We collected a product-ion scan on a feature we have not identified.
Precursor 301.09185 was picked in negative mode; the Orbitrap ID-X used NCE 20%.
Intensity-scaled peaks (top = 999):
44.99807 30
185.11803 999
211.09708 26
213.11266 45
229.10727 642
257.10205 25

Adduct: [M-H]-
Formula: C13H18O8
Smiles: C=C(C(=O)O)C(CCCCCCOC(=O)C(=O)O)C(=O)O
